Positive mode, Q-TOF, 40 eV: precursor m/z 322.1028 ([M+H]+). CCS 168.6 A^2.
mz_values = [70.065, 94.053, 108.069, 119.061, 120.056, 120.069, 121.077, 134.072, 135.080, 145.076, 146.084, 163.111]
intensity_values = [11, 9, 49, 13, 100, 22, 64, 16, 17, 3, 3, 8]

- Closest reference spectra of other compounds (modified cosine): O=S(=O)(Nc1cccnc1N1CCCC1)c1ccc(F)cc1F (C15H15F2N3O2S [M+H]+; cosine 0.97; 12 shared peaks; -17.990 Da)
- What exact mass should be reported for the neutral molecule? 321.0947
- Identify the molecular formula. C15H16FN3O2S
- Formula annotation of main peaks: 145.076 C9H9N2+; 94.053 C5H6N2+; 70.065 C4H8N+
- Molecular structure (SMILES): O=S(=O)(Nc1cccnc1N1CCCC1)c1cccc(F)c1
